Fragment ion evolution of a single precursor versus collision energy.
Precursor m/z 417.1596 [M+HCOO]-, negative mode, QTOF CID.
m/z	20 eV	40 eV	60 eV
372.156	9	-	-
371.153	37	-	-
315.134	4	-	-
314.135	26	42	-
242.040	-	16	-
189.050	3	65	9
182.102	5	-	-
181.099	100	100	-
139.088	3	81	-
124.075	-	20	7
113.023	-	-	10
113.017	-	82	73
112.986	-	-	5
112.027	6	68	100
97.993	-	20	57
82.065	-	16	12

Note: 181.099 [C9H13N2O2-] is the top peak at low CE, replaced by 112.027 [C4H4N2O2-] once the energy is high.
Fragments: 371.153 C19H23N4O2S-, 314.135 C17H20N3OS-, 242.040 C12H8N3OS-, 189.050 C10H9N2S-, 181.099 C9H13N2O2-, 139.088 C7H11N2O-, 124.075 C7H10NO-, 113.017 C4H5N2S-
Formula: C19H24N4O2S
Smiles: C=C(CC)CN(CC(=O)NC)C(=O)c1cccc(-n2ccnc2SC)c1
